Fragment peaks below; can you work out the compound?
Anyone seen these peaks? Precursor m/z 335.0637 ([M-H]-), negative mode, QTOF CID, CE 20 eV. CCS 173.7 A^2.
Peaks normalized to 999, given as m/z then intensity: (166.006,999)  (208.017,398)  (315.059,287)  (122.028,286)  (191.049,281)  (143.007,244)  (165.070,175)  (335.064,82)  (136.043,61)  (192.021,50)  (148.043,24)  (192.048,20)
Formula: C13H18ClFN2O3S
Smiles: CC(C)NS(=O)(=O)CCNC(=O)Cc1c(F)cccc1Cl
